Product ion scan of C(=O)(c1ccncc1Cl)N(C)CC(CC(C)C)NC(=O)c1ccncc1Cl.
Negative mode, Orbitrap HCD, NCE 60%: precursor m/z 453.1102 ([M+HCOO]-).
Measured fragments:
111.995 100%
44.998 24%
41.998 12%
169.017 4%
